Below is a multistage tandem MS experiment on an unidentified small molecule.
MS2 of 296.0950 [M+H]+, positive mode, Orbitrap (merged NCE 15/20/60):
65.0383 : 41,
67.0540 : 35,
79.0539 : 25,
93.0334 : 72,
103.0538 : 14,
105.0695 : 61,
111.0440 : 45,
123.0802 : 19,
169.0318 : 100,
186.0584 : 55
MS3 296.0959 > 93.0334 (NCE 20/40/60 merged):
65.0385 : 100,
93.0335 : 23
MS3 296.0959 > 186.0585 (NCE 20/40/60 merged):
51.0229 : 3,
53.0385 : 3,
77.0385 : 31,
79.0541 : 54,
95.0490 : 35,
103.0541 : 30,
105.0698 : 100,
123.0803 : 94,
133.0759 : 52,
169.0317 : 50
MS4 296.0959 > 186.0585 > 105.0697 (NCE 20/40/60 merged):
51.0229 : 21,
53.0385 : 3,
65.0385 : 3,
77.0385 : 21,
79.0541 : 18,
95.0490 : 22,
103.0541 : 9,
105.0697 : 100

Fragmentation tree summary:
C14H18NO4S+ -(C8H13NO3S)-> C6H5O+
C14H18NO4S+ -(C6H6O2)-> C8H12NO2S+ -(H3NO2S)-> C8H9+
Q: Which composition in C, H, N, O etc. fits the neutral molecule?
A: C14H17NO4S
Q: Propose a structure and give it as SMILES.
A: Cc1ccc(S(=O)(=O)NC2C=CC(C(=O)O)C2)cc1C
